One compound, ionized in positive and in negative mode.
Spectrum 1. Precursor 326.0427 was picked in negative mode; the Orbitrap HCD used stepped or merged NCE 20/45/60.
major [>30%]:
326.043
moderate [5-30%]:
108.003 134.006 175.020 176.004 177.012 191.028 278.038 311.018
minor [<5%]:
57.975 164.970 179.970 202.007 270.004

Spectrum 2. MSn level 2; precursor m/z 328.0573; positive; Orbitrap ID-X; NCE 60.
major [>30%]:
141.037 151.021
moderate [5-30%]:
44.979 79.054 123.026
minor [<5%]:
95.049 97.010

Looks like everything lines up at 327.0500 from 326.0427 as [M-H]-, 327.0500 from 328.0573 as [M+H]+ neutral.
1. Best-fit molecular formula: C16H13N3OS2
2. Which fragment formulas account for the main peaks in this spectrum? from the [M-H]- precursor, 311.018 C15H9N3OS2-; 278.038 C15H8N3OS-; 134.006 C7H4NS-; 108.003 C6H4S-
3. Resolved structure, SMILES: CSc1cccc(C(=O)Nc2nc(-c3ccccn3)cs2)c1
